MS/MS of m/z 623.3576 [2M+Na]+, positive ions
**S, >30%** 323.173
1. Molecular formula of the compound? C18H24N2O2
2. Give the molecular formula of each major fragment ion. 323.173 C18H24N2NaO2+
3. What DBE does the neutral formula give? 8
4. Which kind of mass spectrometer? Bruker timsTOF Pro 2
5. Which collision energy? 20/40/60 eV combined
6. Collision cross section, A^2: 246.9
